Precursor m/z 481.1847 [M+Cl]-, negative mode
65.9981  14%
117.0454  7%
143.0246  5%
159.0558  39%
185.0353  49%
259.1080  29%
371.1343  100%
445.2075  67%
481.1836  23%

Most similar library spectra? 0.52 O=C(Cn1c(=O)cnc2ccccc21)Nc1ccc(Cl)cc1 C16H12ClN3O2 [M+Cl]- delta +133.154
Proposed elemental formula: C22H30N4O6
Neutral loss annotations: ClH (hydrogen chloride) to 445.2075
Chemical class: Phenylcarbamic acid esters
Assigned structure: CC(C)(C)OC(=O)Nc1ccc(-c2cc(C(=O)NCCCCCCC(=O)NO)no2)cc1
Instrument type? Orbitrap ID-X
Energy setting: NCE 15/20/60 merged
